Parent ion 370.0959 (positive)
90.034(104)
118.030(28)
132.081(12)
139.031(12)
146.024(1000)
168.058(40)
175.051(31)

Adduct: [M+H]+
Candidate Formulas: C19H16ClN3O3 (+1.6 ppm), C9H16F5N5O3S (-2.1 ppm), C11H20ClF4N3O2S (-4.0 ppm), C12H18F3N5OS2 (-5.0 ppm); 127 CHNOPSFCl formulas within 10 ppm
Formula: C19H16ClN3O3
Smiles: O=C(Cn1c(=O)[nH]c2ccccc2c1=O)N1CCc2c(Cl)cccc2C1
Name: 3-[2-(5-chloro-1,2,3,4-tetrahydroisoquinolin-2-yl)-2-oxoethyl]-1,2,3,4-tetrahydroquinazoline-2,4-dione
Instrument: Bruker timsTOF Pro 2
Collision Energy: 60 eV
Ccs: 183.7
